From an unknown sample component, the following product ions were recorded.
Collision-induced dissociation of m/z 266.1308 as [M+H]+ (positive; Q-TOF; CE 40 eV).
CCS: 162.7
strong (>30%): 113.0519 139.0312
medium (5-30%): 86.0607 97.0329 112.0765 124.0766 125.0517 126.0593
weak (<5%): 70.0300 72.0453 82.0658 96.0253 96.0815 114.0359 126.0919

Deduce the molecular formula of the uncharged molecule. C13H16FN3O2
What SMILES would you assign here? O=C(Nc1ccncc1F)N1CCOCC1C1CC1
